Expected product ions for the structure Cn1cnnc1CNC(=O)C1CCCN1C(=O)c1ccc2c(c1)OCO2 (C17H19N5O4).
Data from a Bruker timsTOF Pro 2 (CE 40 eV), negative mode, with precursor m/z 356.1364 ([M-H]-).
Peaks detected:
91.019:25 96.046:13 121.029:75 160.040:29 160.077:17 179.093:12 188.034:68 188.071:42 190.051:94 206.068:15 214.051:13 216.030:33 216.067:58 218.083:22 244.063:100 259.084:37
